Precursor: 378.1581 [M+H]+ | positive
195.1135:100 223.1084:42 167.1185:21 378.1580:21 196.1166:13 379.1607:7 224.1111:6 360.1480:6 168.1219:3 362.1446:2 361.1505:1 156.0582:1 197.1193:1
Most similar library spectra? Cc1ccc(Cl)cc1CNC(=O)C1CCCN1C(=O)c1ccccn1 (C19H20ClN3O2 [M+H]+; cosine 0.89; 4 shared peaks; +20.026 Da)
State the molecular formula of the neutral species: C19H24ClN3O3
Precursor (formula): C19H25ClN3O3+
Any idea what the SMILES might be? Cc1cc(C)c(NC(=O)CN2C(=O)NC3(CCC(C)CC3)C2=O)c(Cl)c1
Which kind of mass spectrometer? Bruker timsTOF Pro 2
CE: 20 eV
CCS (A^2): 189.6
